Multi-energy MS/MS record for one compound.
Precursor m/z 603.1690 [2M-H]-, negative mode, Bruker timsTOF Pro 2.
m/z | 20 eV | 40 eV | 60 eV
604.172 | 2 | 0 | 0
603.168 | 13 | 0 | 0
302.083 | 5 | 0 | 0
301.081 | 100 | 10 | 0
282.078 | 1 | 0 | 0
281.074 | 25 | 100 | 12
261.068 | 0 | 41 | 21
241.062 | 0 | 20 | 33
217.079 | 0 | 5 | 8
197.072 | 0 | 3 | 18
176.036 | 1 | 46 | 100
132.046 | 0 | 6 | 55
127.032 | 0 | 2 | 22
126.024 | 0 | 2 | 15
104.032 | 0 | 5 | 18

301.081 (C13H12F3N2O3-) dominates at low energy and 176.036 (C9H6NO3-) at high energy.
Question: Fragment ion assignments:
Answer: 301.081 C13H12F3N2O3-, 281.074 C13H11F2N2O3-, 261.068 C13H10FN2O3-, 241.062 C13H9N2O3-, 197.072 C12H9N2O-, 176.036 C9H6NO3-, 132.046 C8H6NO-, 127.032 C5H4FN2O-
Question: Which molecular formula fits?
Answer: C13H13F3N2O3
Question: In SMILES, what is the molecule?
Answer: O=C(O)c1cccc(CNC(=O)NC2CC2C(F)(F)F)c1
